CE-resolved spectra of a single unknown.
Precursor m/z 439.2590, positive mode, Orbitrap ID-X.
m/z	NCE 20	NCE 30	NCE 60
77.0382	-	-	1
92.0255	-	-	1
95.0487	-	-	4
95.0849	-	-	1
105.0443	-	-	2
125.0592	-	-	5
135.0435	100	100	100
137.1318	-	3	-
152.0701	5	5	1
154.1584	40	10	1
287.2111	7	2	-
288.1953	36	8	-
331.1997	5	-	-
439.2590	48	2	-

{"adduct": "[M+H]+", "formula": "C26H34N2O4", "smiles": "COc1ccc(C(=O)NCC2(C)CC(NC(=O)c3ccc(OC)cc3)CC(C)(C)C2)cc1", "name": "4-methoxy-N-(3-{[(4-methoxybenzoyl)amino]methyl}-3,5,5-trimethylcyclohexyl)benzamide"}
